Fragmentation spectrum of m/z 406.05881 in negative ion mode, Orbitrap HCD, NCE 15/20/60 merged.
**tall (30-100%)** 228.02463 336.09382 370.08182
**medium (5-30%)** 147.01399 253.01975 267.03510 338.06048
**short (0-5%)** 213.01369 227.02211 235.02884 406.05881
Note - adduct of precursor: [M+Cl]-. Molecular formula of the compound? C14H15F6N3S. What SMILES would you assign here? FC(F)(F)c1cc(NC(=S)NCC2CCCN2)cc(C(F)(F)F)c1.
